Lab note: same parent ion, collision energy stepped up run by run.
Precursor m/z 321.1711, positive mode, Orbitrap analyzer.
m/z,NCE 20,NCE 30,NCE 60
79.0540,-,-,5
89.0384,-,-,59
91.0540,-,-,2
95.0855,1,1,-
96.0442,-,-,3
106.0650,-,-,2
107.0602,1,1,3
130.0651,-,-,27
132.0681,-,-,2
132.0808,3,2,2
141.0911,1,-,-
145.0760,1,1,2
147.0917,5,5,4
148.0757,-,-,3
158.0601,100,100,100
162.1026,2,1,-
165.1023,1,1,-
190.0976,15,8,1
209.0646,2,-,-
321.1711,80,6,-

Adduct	[M+H]+
Fragments	190.0976 C10H12N3O+; 158.0601 C10H8NO+; 130.0651 C9H8N+
Formula	C19H20N4O
Smiles	Cn1c(C(=O)NC2CCN(c3ccccn3)C2)cc2ccccc21
